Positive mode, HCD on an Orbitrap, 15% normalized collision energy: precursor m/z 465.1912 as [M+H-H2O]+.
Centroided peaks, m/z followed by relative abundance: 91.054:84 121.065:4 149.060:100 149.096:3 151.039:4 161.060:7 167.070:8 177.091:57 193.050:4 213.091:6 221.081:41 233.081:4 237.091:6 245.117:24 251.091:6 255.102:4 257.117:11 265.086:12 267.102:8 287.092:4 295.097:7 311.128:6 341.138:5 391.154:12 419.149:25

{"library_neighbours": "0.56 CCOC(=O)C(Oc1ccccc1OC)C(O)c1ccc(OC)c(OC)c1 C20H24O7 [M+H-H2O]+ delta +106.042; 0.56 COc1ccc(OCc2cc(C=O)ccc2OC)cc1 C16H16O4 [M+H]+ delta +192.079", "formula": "C27H30O8", "fragments": "419.149 C25H23O6+, 221.081 C12H13O4+, 177.091 C11H13O2+, 149.060 C9H9O2+, 91.054 C7H7+", "neutral_losses": "C2H6O (ethanol) to 419.149", "diagnostic_ions": "91.054 = benzyl/tropylium", "smiles": "CCOC(=O)C(Oc1ccccc1OC)C(O)c1cc(OC)c(OCc2ccccc2)c(OC)c1"}
